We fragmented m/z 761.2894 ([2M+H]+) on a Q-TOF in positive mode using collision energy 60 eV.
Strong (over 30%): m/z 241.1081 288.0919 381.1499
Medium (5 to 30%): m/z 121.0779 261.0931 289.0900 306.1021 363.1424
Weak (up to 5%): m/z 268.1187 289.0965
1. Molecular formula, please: C19H20N6OS
2. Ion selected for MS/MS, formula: C38H41N12O2S2+
3. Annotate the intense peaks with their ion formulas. 381.1499 C19H21N6OS+, 288.0919 C13H14N5OS+
4. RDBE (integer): 13
5. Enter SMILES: O=C(Nc1ccccc1)c1ccc(N2CCN(Cc3cscn3)CC2)nn1
6. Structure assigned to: N-phenyl-6-{4-[(1,3-thiazol-4-yl)methyl]piperazin-1-yl}pyridazine-3-carboxamide
